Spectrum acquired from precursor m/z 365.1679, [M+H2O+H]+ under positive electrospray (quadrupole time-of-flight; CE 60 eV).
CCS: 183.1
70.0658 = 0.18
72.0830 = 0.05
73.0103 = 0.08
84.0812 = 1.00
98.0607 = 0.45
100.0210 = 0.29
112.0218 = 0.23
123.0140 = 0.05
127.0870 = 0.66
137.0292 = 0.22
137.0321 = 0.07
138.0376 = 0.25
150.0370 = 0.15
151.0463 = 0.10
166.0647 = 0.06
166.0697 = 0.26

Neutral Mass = 346.1504
Formula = C16H21F3N2O3
Fragments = 127.0870 C6H11N2O+; 98.0607 C5H8NO+; 84.0812 C5H10N+; 70.0658 C4H8N+
Groups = amide; methoxy; secondary amine; benzene ring; pyrrolidine; trifluoromethyl
Name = (2R,4S)-4-methoxy-N-{1-[2-(trifluoromethyl)phenoxy]propan-2-yl}pyrrolidine-2-carboxamide
Smiles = COC1CNC(C(=O)NC(C)COc2ccccc2C(F)(F)F)C1
